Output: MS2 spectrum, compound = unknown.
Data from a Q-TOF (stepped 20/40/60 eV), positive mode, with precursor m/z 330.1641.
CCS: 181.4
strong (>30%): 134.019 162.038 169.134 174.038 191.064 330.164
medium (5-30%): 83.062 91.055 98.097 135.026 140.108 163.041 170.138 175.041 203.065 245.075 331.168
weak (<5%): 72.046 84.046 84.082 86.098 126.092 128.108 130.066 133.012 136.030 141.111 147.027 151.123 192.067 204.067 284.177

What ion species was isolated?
[M+H]+
The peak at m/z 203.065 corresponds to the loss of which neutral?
C7H13NO
Which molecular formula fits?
C18H23N3OS
What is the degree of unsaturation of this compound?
9
Substructure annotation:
amide; secondary amine; benzene ring; thiazole
Annotated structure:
O=C(CCNCc1nc(-c2ccccc2)cs1)NC1CCCC1
